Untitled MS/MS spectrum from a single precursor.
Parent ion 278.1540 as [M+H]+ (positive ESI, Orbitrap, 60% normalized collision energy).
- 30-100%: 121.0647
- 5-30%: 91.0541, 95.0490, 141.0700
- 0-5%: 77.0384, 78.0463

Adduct [M+H]+ -> M = 278.1540 - 1.0073 = 277.1467 Da
Within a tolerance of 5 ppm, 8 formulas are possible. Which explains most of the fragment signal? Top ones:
C19H19NO +0.2 ppm, 100%
C11H21ClFN5 -0.8 ppm, 81%
C9H17F2N7O +1.7 ppm, 100%
C6H18F3N7O2 -2.5 ppm, 93%
C16H20FNO2 -3.9 ppm, 100%
Equal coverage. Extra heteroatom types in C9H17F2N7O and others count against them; C19H19NO stands (+0.2 ppm, RDBE 11).
MS2 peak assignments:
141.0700 C11H9+, loss of C8H11NO
121.0647 C8H9O+, loss of C11H11N; methoxybenzyl
95.0490 C6H7O+, loss of C13H13N
91.0541 C7H7+, loss of C12H13NO; benzyl/tropylium
78.0463 C6H6+, loss of C13H14NO
Substructures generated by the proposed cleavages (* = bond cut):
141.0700 *Cc1cccc2ccccc12
121.0647 *Cc1ccc(OC)cc1
95.0490 *Oc1ccc(*)cc1
91.0541 *Cc1ccc(*)cc1
So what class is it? Benzenoids / Naphthalenes
Compound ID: N-(4-Methoxybenzyl)-1-(naphthalen-1-yl)methanamine; molecular formula C19H19NO; SMILES COc1ccc(CNCc2cccc3ccccc23)cc1
